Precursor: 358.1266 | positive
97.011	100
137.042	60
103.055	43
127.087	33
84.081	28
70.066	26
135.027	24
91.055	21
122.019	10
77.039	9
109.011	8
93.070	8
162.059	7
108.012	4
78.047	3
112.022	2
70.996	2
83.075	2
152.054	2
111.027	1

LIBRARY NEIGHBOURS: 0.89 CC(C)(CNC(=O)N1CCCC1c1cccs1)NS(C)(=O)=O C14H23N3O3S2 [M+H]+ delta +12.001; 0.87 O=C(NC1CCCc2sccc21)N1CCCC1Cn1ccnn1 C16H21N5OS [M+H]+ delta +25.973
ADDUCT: [M+H]+
CANDIDATE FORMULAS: C15H23N3O3S2 (+3.5 ppm), C20H17F2NO3 (+4.7 ppm), C15H18ClF2N5O (+7.1 ppm), C23H16FNO2 (+7.9 ppm); 76 CHNOPSFCl formulas within 10 ppm
FORMULA: C15H23N3O3S2
PRECURSOR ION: C15H24N3O3S2+
FRAGMENTS: 137.042 C8H9S+, 135.027 C8H7S+, 127.087 C6H11N2O+, 122.019 C7H6S+, 109.011 C6H5S+, 97.011 C5H5S+, 84.081 C5H10N+, 70.066 C4H8N+
SMILES: CS(=O)(=O)N1CCCC1CNC(=O)N1CCCC1c1cccs1
INSTRUMENT: Bruker timsTOF Pro 2
COLLISION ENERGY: 60 eV
CCS: 177.7
